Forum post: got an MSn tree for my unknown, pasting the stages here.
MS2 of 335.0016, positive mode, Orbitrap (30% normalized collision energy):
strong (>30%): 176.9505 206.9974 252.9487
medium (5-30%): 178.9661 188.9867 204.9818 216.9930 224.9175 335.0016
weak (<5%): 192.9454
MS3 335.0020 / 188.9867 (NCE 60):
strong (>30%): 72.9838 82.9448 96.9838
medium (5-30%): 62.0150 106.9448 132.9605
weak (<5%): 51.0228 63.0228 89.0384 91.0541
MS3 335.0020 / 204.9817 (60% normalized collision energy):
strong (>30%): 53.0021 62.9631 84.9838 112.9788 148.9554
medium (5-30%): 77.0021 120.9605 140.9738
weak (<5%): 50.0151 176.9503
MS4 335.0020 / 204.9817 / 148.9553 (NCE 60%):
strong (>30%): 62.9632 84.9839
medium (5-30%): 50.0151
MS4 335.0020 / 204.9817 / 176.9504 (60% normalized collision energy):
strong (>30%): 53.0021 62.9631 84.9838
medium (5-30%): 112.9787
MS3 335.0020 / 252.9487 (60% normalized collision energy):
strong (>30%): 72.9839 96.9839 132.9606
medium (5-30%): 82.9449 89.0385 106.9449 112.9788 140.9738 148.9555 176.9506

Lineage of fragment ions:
C12H13Cl2N2O3S+, minus C4H6N2O2S gives C8H7Cl2O+
C12H13Cl2N2O3S+, minus C4H6N2 gives C8H7Cl2O3S+
1. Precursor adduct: [M+H]+
2. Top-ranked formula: C12H12Cl2N2O3S
3. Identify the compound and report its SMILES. CCOc1cc(Cl)c(S(=O)(=O)n2ccnc2C)cc1Cl
